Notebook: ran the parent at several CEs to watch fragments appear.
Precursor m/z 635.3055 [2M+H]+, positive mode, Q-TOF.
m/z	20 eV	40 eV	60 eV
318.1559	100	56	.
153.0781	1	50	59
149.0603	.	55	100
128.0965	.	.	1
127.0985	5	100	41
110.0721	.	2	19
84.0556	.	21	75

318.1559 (C15H20N5O3+) is most intense at low collision energy but is overtaken by 149.0603 (C9H9O2+) at high collision energy.
Major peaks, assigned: 318.1559 C15H20N5O3+; 153.0781 C6H9N4O+; 149.0603 C9H9O2+; 127.0985 C5H11N4+; 110.0721 C5H8N3+; 84.0556 C3H6N3+. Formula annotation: C15H19N5O3. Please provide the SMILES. CC(NC(=O)NCc1ccc2c(c1)OCCO2)c1nncn1C. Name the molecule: 1-[(2,3-dihydro-1,4-benzodioxin-6-yl)methyl]-3-[1-(4-methyl-4H-1,2,4-triazol-3-yl)ethyl]urea.
